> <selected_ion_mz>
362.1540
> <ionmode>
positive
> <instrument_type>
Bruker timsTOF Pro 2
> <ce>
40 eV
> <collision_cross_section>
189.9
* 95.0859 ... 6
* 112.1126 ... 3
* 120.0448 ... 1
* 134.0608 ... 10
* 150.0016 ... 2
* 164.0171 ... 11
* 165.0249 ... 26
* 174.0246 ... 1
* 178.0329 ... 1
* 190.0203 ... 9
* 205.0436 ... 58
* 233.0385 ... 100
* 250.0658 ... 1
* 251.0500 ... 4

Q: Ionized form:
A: [M+H]+
Q: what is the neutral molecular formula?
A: C18H23N3O3S
Q: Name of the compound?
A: 2-(1-{2-[(4-methoxyphenyl)amino]-1,3-thiazole-4-carbonyl}pyrrolidin-2-yl)propan-2-ol
Q: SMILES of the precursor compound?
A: COc1ccc(Nc2nc(C(=O)N3CCCC3C(C)(C)O)cs2)cc1
